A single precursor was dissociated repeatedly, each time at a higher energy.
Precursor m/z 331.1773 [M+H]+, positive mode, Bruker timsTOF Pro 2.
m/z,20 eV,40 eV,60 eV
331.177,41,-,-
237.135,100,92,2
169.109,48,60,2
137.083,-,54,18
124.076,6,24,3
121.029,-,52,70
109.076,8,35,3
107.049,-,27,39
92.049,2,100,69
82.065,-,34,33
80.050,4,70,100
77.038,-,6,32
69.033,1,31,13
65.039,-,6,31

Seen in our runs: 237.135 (C11H17N4O2+) tops the low-energy scan, 80.050 (C5H6N+) tops the high-energy scan.
{"fragments": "237.135 C11H17N4O2+; 169.109 C7H13N4O+; 137.083 C6H9N4+; 124.076 C7H10NO+; 121.029 C7H5O2+; 107.049 C7H7O+; 92.049 C6H6N+; 82.065 C5H8N+", "formula": "C17H22N4O3", "smiles": "COC1CN(C(=O)CCCOc2ccccc2)CC1c1c[nH]nn1"}
